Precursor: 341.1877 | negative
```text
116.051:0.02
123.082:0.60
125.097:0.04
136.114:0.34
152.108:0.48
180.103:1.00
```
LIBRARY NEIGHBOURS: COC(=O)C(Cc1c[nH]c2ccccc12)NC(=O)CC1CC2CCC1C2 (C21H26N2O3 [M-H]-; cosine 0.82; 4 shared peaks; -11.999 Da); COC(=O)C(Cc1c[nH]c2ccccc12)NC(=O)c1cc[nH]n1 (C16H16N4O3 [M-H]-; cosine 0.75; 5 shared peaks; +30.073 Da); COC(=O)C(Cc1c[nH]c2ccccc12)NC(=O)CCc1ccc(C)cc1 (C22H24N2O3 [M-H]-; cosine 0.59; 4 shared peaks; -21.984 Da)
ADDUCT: [M-H]-
FORMULA: C20H26N2O3
FRAGMENTS: 180.103 C10H14NO2-, 152.108 C9H14NO-, 123.082 C8H11O-
GROUPS: ester, amide, methoxy, benzene ring, indole
SMILES: COC(=O)C(Cc1c[nH]c2ccccc12)NC(=O)CCC1CCCC1
INSTRUMENT: Bruker timsTOF Pro 2
COLLISION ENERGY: 60 eV
CCS: 181.3
